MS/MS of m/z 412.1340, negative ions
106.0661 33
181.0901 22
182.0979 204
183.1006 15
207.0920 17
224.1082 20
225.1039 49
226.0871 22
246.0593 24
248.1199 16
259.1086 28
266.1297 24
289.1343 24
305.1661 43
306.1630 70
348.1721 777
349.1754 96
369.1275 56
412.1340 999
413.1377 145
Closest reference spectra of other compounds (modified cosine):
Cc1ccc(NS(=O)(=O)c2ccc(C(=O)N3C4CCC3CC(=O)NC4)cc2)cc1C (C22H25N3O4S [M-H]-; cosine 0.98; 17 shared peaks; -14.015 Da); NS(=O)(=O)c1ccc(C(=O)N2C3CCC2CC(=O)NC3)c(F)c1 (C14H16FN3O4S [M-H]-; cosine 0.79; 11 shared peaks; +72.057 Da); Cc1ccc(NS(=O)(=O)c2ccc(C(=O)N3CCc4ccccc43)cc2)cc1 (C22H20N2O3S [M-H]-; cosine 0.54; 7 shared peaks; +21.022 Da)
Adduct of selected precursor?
[M-H]-
Identify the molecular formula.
C21H23N3O4S
How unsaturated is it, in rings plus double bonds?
12
Which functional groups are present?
amide, lactam, aniline nitrogen, sulfonamide, benzene ring, pyrrolidine
Title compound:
N-(4-methylphenyl)-4-{4-oxo-3,9-diazabicyclo[4.2.1]nonane-9-carbonyl}benzene-1-sulfonamide
Q: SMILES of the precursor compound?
Cc1ccc(NS(=O)(=O)c2ccc(C(=O)N3C4CCC3CC(=O)NC4)cc2)cc1
Instrument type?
Bruker timsTOF Pro 2
Energy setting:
40 eV
Collision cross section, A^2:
196.3
